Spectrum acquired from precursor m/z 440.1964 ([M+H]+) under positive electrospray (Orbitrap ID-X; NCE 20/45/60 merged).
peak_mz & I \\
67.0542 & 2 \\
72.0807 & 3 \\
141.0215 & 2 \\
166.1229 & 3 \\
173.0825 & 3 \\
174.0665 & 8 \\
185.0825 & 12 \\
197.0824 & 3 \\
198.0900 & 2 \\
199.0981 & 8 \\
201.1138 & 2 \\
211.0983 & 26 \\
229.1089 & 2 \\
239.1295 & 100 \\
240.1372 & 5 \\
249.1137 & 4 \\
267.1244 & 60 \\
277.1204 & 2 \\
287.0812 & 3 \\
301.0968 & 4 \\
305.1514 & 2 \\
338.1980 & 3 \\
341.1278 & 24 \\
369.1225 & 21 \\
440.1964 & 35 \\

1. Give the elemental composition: C22H26ClN7O
2. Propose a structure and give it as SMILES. O=C(C1CCCN(c2ccc3[nH]c(C4(n5cc(Cl)cn5)CC4)nc3n2)C1)N1CCCC1
